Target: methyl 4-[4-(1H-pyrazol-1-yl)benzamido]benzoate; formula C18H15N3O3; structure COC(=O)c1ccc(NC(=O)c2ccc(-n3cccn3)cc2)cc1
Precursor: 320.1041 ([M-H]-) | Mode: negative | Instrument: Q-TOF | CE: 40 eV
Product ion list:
> 30 %: [143.062 [C9H7N2-] / 261.091]
5–30 %: [117.022 [C7H3NO-] / 118.030 [C7H4NO-] / 142.054 [C9H6N2-] / 176.036 [C9H6NO3-] / 320.106 [C18H14N3O3-]]
≤ 5 %: [67.031 [C3H3N2-]]
